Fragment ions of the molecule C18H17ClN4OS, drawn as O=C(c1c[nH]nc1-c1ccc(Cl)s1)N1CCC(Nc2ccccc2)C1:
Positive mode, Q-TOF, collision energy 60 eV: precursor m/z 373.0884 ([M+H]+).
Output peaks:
[118.065]=196
[128.956]=179
[154.972]=261
[155.967]=862
[167.967]=143
[174.997]=418
[183.962]=999
[210.973]=968
CCS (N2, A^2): 184.9
